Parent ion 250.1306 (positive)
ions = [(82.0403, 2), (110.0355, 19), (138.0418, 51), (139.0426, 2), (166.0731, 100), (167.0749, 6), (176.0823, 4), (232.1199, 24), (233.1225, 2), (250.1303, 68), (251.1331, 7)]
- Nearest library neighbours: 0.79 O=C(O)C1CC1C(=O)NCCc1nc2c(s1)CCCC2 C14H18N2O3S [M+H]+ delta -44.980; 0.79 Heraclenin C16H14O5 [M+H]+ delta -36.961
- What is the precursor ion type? [M+H]+
- Formulas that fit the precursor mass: C11H15N5O2 (+3.0 ppm), C9H20N3O3P (-3.6 ppm), C6H16ClN9 (+6.4 ppm); 8 CHNOPSFCl formulas within 10 ppm
- Which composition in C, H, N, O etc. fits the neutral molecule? C11H15N5O2
- What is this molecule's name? 3-ethyl-6-[(1-hydroxycyclobutyl)methyl]-3H,6H,7H-[1,2,3]triazolo[4,5-d]pyrimidin-7-one
- Report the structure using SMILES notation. n1(CC2(O)CCC2)cnc2c(nnn2CC)c1=O
- Instrument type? Bruker timsTOF Pro 2
- Energy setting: stepped 20/40/60 eV
- CCS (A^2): 154.2
